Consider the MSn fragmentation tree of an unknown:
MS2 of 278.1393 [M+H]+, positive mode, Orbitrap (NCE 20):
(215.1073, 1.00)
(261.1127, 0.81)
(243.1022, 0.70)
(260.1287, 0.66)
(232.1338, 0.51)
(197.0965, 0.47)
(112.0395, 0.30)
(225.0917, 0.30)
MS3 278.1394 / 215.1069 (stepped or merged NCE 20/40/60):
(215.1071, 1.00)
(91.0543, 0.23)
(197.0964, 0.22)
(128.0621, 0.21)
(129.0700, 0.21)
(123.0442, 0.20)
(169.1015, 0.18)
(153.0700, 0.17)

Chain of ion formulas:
C15H20NO4+, minus CH5NO2 gives C14H15O2+
formula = C15H19NO4
smiles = CC(=CC(=O)CC12C(=O)OC3(C)CCC1CC32)C(N)=O
name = Pinthunamide
